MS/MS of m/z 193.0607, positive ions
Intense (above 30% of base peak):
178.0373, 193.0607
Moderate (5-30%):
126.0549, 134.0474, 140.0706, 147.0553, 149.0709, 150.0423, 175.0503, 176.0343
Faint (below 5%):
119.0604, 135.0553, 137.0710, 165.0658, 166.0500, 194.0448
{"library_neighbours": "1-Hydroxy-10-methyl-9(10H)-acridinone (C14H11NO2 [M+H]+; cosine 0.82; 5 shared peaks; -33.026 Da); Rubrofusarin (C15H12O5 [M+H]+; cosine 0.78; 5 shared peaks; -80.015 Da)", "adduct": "[M+H]+", "candidate_formulas": "C9H8N2O3 (-0.4 ppm), C7H10F2N2S (+0.8 ppm)", "formula": "C9H8N2O3", "groups": "carboxylic acid, methoxy, pyridine, pyrazole", "smiles": "COc1cccc2c(C(=O)O)cnn12", "instrument": "Orbitrap ID-X", "collision_energy": "NCE 30"}
